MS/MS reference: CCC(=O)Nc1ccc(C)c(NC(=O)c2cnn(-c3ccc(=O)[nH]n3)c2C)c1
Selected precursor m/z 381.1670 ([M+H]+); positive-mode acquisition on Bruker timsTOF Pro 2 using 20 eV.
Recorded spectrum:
177.0778[22][C8H9N4O+] 203.0571[8][C9H7N4O2+] 325.1418[100][C16H17N6O2+] 363.1567[5][C19H19N6O2+] 381.1678[31][C19H21N6O3+]
CCS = 207.7
